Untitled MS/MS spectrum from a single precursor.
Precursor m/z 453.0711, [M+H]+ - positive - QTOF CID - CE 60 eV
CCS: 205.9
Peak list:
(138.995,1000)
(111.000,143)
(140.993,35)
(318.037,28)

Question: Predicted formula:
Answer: C20H21ClN2O4S2
Question: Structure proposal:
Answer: c1cccc(C(=O)Nc2sc3c(c2C(=O)NC2CCS(=O)(=O)C2)CCCC3)c1Cl
